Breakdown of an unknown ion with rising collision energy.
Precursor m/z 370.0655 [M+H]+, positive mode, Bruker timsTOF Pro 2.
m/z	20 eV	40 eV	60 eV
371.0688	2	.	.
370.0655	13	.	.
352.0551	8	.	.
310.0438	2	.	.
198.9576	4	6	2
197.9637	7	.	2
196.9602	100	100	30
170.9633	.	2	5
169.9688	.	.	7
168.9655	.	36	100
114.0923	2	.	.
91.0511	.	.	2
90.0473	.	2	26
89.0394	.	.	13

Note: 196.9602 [C8H6BrO+] is the top peak at low CE, replaced by 168.9655 [C7H6Br+] once the energy is high.
Which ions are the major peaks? 196.9602 C8H6BrO+; 168.9655 C7H6Br+; 90.0473 C7H6+; 89.0394 C7H5+. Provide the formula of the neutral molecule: C16H20BrNO4. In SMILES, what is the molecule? Cc1c(Br)cccc1C(=O)N(CCC(=O)O)C1CCOCC1.
